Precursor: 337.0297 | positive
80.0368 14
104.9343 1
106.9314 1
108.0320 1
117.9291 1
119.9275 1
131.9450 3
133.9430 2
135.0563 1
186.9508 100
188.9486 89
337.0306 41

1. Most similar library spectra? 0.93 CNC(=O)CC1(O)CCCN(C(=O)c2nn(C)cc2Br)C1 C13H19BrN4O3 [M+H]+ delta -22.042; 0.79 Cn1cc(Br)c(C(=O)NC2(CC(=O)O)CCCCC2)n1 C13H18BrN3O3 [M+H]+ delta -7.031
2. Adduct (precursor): [M+H]+
3. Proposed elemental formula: C13H13BrN4O2
4. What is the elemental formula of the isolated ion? C13H14BrN4O2+
5. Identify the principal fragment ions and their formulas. 186.9508 C5H4BrN2O+; 80.0368 C4H4N2+
6. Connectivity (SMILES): n1cc(C)cc2c1OCCN2C(=O)c1nn(C)cc1Br
7. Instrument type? Bruker timsTOF Pro 2
8. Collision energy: 20/40/60 eV combined
9. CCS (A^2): 168.1
